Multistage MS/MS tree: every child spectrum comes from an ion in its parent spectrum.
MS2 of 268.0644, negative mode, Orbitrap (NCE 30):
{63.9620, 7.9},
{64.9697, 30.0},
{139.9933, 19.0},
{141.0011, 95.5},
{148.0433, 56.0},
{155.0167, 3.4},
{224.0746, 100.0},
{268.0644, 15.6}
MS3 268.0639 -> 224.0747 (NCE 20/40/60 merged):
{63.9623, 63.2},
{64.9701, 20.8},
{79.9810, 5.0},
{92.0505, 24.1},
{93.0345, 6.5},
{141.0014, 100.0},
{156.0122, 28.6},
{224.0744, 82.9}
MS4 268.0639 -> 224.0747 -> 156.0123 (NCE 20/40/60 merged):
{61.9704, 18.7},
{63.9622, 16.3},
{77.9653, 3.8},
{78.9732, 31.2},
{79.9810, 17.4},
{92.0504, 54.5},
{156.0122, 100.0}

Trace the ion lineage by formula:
C12H14NO4S- -(CO2)-> C11H14NO2S- -(C5H8)-> C6H6NO2S-
Question: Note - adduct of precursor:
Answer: [M-H]-
Question: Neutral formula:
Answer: C12H15NO4S
Question: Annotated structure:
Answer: O=C(O)c1ccc(S(=O)(=O)N2CCCCC2)cc1
